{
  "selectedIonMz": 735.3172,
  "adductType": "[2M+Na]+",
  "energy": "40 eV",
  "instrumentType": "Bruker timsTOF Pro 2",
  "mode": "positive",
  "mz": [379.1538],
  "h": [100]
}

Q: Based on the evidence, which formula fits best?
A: C22H20N4O
Q: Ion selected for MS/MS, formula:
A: C44H40N8NaO2+
Q: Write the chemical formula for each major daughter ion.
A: 379.1538 C22H20N4NaO+
